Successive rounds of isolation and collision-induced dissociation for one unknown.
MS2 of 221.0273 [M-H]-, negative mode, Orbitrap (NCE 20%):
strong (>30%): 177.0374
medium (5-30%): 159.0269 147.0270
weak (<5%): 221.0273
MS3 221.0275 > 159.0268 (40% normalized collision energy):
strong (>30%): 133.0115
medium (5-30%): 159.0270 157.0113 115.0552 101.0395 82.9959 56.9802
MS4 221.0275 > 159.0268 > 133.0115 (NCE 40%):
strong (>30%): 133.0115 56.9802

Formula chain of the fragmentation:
C11H9O3S- -(CH2O3)-> C10H7S- -(C2H2)-> C8H5S-
formula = C11H10O3S
smiles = COCc1c(C(=O)O)sc2ccccc12
name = 3-(methoxymethyl)-1-benzothiophene-2-carboxylic acid
